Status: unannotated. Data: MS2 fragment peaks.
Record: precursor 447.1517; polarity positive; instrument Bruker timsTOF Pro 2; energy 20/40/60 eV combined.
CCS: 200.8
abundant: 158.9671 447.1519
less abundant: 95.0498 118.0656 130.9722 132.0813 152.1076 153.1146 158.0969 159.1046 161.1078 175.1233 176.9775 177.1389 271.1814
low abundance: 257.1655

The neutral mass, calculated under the [M+H]+ assumption, is 447.1517 - 1.0073 = 446.1444 Da.
Candidate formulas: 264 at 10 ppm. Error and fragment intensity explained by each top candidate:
C20H28ClFN2O4S +0.4 ppm, 96%
C11H24F2N10O3S2 +0.4 ppm, 93%
C12H28FN8O3PS2 -0.7 ppm, 97%
C19H28FN2O5PS +0.8 ppm, 96%
C23H27ClN2O3S +3.0 ppm, 96%
Coverage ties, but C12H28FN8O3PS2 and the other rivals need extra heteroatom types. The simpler C23H27ClN2O3S is right (+3.0 ppm; RDBE 11).
Fragment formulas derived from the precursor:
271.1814 C17H23N2O+, loss of C6H5ClO2S
161.1078 C10H13N2+, loss of C13H15ClO3S
159.1046 C11H13N+, loss of C12H15ClNO3S
158.9671 C6H4ClOS+, loss of C17H24N2O2
153.1146 C9H15NO+, loss of C14H13ClNO2S
152.1076 C9H14NO+, loss of C14H14ClNO2S
132.0813 C9H10N+, loss of C14H18ClNO3S
130.9722 C5H4ClS+, loss of C18H24N2O3
95.0498 C6H7O+, loss of C17H21ClN2O2S
Assigned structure O=C(N1CCCN(c2ccccc2)CC1)C1(S(=O)(=O)c2ccc(Cl)cc2)CCCC1; molecular formula C23H27ClN2O3S.
